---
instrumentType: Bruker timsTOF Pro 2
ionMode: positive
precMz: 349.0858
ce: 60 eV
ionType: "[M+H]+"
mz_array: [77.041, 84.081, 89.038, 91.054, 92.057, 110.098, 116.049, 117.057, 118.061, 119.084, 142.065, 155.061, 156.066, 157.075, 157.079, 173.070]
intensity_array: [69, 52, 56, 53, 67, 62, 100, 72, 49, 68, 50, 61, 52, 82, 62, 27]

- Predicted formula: C16H16N2O5S
- Which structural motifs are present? ester, amide, lactam, methoxy, furan, thiophene
- Enter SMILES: COC(=O)c1ccsc1N1CCC(NC(=O)c2ccoc2C)C1=O
